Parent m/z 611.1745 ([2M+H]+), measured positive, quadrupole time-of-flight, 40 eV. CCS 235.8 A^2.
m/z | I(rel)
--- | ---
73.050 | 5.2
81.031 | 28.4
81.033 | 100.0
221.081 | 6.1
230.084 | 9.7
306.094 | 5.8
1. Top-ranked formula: C14H15N3O3S
2. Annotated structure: CC(=O)Nc1nc(C(=O)N(Cc2ccco2)C2CC2)cs1
